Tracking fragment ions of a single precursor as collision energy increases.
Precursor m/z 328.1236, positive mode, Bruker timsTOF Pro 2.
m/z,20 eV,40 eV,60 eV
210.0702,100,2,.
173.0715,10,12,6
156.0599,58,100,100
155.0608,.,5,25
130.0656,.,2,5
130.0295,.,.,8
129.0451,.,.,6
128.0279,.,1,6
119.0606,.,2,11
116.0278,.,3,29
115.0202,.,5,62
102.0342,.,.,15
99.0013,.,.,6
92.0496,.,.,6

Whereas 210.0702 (C9H12N3OS+) is the most intense fragment under gentle conditions, 156.0599 (C6H10N3S+) prevails under harsh ones.
Q: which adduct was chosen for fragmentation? [M+H]+
Label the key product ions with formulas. 210.0702 C9H12N3OS+, 173.0715 C10H9N2O+, 156.0599 C6H10N3S+, 155.0608 C10H7N2+, 119.0606 C7H7N2+, 116.0278 C3H6N3S+, 102.0342 C7H4N+
Empirical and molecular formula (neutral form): C16H17N5OS
Structure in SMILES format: C(=O)(CCSc1nnc(C)n1CC=C)Nc1ccccc1C#N
